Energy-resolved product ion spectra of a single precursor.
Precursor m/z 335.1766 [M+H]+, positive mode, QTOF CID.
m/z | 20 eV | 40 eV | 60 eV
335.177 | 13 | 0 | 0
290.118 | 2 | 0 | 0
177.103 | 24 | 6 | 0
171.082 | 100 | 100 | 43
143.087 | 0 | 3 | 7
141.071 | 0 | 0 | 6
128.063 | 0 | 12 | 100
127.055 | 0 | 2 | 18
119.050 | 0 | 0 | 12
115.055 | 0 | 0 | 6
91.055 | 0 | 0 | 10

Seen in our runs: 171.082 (C12H11O+) tops the low-energy scan, 128.063 (C10H8+) tops the high-energy scan.
Major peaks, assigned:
177.103 C10H13N2O+; 171.082 C12H11O+; 128.063 C10H8+; 127.055 C10H7+; 119.050 C8H7O+
Which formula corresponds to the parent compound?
C21H22N2O2
Propose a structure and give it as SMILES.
Cc1ccc(-c2ccc(CNc3cccc(C(=O)N(C)C)c3)o2)cc1
